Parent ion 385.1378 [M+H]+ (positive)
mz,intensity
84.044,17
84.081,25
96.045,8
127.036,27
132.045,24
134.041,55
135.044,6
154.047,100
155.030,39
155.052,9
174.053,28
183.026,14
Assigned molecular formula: C18H19F3N2O4. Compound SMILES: OC(=O)C(NC(=O)C1CC(=O)N(CC2CC2)C1)c1ccccc1C(F)(F)F. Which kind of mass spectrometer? Bruker timsTOF Pro 2. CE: 60 eV. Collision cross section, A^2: 187.3.
